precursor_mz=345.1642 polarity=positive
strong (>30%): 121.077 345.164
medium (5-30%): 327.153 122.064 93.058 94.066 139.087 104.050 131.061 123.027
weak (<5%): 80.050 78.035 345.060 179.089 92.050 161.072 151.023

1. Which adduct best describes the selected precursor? [M+H]+
2. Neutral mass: 344.1558
3. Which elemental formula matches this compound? C19H24N2O2S
4. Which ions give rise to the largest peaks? 327.153 C19H23N2OS+; 139.087 C7H11N2O+; 121.077 C7H9N2+; 94.066 C6H8N+; 93.058 C6H7N+
5. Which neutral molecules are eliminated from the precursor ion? H2O (water) to 327.153
6. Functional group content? amide; alcohol; thioether; benzene ring; pyridine
7. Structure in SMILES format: CC(C)(C)c1ccc(SCC(=O)NC(CO)c2ccccn2)cc1
8. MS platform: Bruker timsTOF Pro 2
9. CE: 20/40/60 eV combined
10. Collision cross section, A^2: 183.0
